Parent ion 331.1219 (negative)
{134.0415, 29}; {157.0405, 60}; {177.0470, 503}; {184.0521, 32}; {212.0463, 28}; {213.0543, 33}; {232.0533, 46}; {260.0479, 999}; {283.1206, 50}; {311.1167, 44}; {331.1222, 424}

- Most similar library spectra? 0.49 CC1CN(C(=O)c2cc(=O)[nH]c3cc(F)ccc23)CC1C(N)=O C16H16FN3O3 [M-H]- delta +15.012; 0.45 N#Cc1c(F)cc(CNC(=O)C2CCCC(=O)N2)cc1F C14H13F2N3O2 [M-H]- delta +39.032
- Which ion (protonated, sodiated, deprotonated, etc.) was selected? [M-H]-
- Formula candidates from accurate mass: C16H17FN4O3 (+2.1 ppm), C12H16N10S (+3.5 ppm), C10H19F3N4O5 (-4.8 ppm), C17H26Cl2O2 (-5.4 ppm); 66 CHNOPSFCl formulas within 10 ppm
- Deduce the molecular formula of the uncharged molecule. C16H17FN4O3
- Peak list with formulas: 260.0479 C12H7FN3O3-; 177.0470 C9H6FN2O-; 157.0405 C9H5N2O-
- From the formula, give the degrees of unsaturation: 10
- Structure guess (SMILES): O=C(CNC(=O)N1CCCC1)Nc1nc(-c2ccccc2F)co1
- Instrument: Bruker timsTOF Pro 2
- Collision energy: stepped 20/40/60 eV
- CCS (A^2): 187.2
